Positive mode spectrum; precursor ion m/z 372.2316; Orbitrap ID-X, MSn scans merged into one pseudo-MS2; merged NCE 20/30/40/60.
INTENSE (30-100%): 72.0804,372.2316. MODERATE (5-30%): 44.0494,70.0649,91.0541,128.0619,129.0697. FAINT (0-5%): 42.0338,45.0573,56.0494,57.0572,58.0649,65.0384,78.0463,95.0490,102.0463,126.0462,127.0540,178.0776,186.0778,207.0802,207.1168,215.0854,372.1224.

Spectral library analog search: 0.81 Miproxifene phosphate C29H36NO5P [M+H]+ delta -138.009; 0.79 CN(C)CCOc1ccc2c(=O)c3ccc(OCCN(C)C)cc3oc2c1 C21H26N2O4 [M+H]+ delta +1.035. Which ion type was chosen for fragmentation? [M+H]+. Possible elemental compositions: C16H27F2N7O (-0.5 ppm), C26H29NO (-1.6 ppm), C16H35FNO5P (+1.7 ppm), C11H30FN9O2S (+4.3 ppm), C23H30FNO2 (-4.7 ppm); 22 CHNOPSFCl formulas within 5 ppm. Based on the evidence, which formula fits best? C26H29NO. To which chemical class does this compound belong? Phenylpropanoids and polyketides > Stilbenes. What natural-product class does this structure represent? Shikimates and Phenylpropanoids; Flavonoids; Chalcones. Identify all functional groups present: tertiary amine; benzene ring. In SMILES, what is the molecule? CCC(=C(c1ccccc1)c1ccc(OCCN(C)C)cc1)c1ccccc1. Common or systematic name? tamoxifen. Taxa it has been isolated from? Streptomyces nigra, Aspergillus sclerotiorum.
